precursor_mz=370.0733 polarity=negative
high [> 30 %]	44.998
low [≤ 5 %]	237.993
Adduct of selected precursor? [M+HCOO]-
Calc. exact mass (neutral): 325.0749
Which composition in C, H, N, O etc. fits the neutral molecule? C15H17Cl2N3O
What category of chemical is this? Cinnamyl alcohols
Top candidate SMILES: c1cc(C=C(C(O)C(C)(C)C)n2cncn2)c(Cl)cc1Cl
Identify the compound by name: Diniconazole
MS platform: Orbitrap ID-X
CE: 20% (normalized)
